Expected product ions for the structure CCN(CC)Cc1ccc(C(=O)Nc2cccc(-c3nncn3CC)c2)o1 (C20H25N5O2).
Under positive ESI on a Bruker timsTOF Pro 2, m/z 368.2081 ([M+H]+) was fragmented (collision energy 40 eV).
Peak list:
81.0335 28 C5H5O+
215.0933 100 C11H11N4O+
223.0621 16 C12H7N4O+
252.1013 33 C16H14NO2+
253.1074 21 C14H13N4O+
267.1253 14 C15H15N4O+
295.1202 28 C16H15N4O2+
CCS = 183.1
